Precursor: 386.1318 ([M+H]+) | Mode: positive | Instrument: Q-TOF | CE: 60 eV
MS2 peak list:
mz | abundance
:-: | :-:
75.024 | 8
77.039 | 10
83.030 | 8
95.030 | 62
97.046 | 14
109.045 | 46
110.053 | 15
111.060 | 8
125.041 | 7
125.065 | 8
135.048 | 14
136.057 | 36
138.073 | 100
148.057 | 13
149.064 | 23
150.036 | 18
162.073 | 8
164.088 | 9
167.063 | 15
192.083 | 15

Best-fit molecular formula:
C20H17F2N3O3
Give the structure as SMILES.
Cc1cc(N2CC(c3nc(COc4cccc(F)c4)no3)CC2=O)ccc1F
